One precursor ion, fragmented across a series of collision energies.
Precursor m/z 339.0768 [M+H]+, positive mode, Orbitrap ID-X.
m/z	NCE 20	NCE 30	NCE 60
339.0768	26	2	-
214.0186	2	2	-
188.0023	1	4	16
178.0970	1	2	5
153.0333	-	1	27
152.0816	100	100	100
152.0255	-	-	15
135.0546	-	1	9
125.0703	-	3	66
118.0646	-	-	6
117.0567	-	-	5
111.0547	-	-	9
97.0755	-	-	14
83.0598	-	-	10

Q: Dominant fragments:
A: 188.0023 C8H8Cl2N+; 152.0816 C7H10N3O+; 152.0255 C8H7ClN+
Q: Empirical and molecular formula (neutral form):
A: C15H16Cl2N4O
Q: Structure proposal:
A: Cn1ccnc(N2CCN(c3cccc(Cl)c3Cl)CC2)c1=O
